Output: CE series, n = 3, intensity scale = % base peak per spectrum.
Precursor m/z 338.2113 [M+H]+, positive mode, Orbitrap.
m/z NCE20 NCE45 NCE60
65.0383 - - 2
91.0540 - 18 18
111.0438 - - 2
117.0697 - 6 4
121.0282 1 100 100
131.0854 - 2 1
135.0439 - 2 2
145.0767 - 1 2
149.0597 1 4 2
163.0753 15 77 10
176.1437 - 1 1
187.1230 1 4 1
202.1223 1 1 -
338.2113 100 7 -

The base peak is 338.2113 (C22H28NO2+) when the collision energy is low and 121.0282 (C7H5O2+) when it is high.
Fragments	163.0753 C10H11O2+, 121.0282 C7H5O2+, 91.0540 C7H7+
Formula	C22H27NO2
Smiles	CCCOc1ccc(C(=O)N2CCC(Cc3ccccc3)CC2)cc1
Name	4-benzyl-1-(4-propoxybenzoyl)piperidine
